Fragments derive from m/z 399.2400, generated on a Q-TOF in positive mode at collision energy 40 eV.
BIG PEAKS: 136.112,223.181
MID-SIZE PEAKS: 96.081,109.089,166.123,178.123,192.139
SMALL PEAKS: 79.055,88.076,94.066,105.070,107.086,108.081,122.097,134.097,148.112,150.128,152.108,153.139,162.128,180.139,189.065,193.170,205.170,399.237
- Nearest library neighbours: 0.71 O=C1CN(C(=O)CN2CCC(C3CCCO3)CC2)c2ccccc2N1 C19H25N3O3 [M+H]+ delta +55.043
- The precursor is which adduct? [M+H]+
- Neutral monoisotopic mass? 398.2318
- Possible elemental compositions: C19H39FO3S2 (+0.6 ppm), C21H35ClN2O3 (-2.3 ppm), C22H30N4O3 (+2.3 ppm), C17H30F4N4O2 (+5.6 ppm), C12H34N10OS2 (-7.8 ppm); 60 CHNOPSFCl formulas within 10 ppm
- What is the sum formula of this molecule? C22H30N4O3
- Can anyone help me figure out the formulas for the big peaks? 223.181 C13H23N2O+, 178.123 C11H16NO+, 136.112 C9H14N+
- Can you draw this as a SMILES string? CCN1CC2(CCN(Cc3nnc(-c4cccc(OC)c4)o3)CC2)C2COCC21
